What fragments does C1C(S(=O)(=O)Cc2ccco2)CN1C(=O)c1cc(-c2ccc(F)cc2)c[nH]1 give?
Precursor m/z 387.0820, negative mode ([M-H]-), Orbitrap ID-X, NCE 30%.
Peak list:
'41.9979','5' (CNO-)
'63.9617','33'
'64.9695','4'
'144.9953','8'
'160.0555','6'
'203.0609','2' (C14H7N2-)
'215.0608','48'
'241.0764','3'
'243.0919','100'
'307.0536','49' (C17H11N2O2S-)
